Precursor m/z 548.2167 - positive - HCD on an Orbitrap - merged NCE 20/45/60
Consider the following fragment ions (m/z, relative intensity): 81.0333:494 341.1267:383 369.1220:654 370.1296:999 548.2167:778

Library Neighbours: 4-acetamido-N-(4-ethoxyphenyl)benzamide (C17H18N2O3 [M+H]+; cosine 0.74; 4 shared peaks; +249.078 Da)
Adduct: [M+Na]+
Formula: C31H31N3O5
Fragments: 369.1220 C21H18N2NaO3+, 341.1267 C20H18N2NaO2+, 81.0333 C5H5O+
Class: Organoheterocyclic compounds > Diazanaphthalenes > Benzodiazines
Smiles: COc1ccc(C2Nc3ccccc3C(=O)N2Cc2ccco2)cc1COc1c(C)cc(NC(C)=O)cc1C
